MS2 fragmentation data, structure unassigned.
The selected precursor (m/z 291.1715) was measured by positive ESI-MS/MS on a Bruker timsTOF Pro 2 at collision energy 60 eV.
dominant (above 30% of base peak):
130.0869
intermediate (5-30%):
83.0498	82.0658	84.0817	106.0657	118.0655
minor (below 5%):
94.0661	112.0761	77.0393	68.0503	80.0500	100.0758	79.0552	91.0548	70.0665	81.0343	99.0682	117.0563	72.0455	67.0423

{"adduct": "[M+H]+", "formula": "C16H22N2O3", "smiles": "O=C(CN1CC(O)CC1CO)N1CCCc2ccccc21"}
